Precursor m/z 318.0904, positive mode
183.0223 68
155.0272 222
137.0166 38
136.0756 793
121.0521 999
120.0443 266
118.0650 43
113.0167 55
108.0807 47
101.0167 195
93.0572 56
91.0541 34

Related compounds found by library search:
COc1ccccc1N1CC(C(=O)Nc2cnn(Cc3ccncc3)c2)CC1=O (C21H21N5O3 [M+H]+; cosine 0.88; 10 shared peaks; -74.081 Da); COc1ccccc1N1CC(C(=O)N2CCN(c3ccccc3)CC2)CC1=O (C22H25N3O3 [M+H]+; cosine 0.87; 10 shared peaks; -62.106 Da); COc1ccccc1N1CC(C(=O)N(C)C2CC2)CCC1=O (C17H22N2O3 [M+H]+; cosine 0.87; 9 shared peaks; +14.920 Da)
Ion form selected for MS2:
[M+H]+
Neutral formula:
C15H15N3O3S
Fragmentation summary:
183.0223 C7H7N2O2S+; 155.0272 C6H7N2OS+; 136.0756 C8H10NO+; 121.0521 C7H7NO+; 120.0443 C7H6NO+; 113.0167 C4H5N2S+; 101.0167 C3H5N2S+; 93.0572 C6H7N+
Degree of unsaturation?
10
SMILES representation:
COc1ccccc1N1CC(C(=O)Nc2nccs2)CC1=O
MS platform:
Orbitrap ID-X
Energy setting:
60% (normalized)
